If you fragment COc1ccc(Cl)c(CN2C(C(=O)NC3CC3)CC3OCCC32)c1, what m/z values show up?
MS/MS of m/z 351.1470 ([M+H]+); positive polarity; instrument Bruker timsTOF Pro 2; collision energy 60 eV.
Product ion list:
[89.039, 0.08] C7H5+
[91.055, 0.15] C7H7+
[99.000, 0.04] C5H4Cl+
[105.034, 0.03] C7H5O+
[112.008, 0.06] C6H5Cl+
[125.016, 0.47] C7H6Cl+
[140.003, 0.04] C7H5ClO+
[155.026, 1.00] C8H8ClO+
